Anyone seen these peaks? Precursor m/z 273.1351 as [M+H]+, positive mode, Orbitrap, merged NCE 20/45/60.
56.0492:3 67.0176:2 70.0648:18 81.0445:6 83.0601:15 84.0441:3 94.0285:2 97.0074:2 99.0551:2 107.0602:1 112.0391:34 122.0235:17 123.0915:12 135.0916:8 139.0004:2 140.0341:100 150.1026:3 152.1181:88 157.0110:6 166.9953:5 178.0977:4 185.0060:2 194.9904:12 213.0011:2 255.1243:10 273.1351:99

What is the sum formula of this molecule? C14H16N4O2. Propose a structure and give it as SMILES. C1CCN(C(=O)c2ccc[nH]c2=O)CC1c1ccn[nH]1.
